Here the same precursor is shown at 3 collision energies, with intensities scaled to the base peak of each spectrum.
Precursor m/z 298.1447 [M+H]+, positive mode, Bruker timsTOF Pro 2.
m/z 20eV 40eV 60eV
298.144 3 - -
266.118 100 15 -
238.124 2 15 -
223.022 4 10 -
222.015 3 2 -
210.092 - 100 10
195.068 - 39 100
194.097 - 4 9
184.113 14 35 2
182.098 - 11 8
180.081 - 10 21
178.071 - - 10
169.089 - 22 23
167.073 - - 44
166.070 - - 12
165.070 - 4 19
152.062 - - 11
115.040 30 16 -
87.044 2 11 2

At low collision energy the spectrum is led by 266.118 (C17H16NO2+); at high energy, 195.068 (C13H9NO+) takes over.
FORMULA	C18H19NO3
SMILES	COC(=O)CCC(=O)N(C)c1ccccc1-c1ccccc1
NAME	methyl 3-({[1,1'-biphenyl]-2-yl}(methyl)carbamoyl)propanoate
